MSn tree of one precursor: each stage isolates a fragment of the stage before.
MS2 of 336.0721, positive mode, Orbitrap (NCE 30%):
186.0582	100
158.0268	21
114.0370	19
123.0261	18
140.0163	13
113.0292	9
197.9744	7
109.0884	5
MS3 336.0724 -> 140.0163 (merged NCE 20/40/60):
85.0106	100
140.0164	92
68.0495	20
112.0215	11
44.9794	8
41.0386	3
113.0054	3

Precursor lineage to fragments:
C16H18NO3S2+ -(C10H12O2S)-> C6H6NOS+
Question: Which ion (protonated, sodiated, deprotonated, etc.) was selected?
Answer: [M+H]+
Question: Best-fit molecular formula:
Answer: C16H17NO3S2
Question: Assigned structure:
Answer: CCOC(=O)c1sc(NC(=O)CSc2ccccc2)cc1C
